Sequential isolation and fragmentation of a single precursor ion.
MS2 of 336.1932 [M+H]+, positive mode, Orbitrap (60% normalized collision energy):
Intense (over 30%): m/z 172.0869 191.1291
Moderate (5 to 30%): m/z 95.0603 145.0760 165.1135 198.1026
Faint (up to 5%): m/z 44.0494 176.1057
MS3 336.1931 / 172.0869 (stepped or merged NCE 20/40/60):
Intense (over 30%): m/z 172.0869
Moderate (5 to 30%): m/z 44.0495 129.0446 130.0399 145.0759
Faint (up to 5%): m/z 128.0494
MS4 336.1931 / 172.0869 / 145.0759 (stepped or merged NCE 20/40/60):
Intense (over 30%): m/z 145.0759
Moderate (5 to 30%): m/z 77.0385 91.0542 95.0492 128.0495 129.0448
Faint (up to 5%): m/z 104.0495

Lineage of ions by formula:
C18H22N7+, minus C8H12N4 gives C10H10N3+, minus CHN gives C9H9N2+
Formula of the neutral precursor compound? C18H21N7
Putative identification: N,N-dimethyl-6-[4-(quinazolin-4-yl)piperazin-1-yl]pyrimidin-4-amine
Candidate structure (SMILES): CN(C)c1cc(N2CCN(c3ncnc4ccccc34)CC2)ncn1
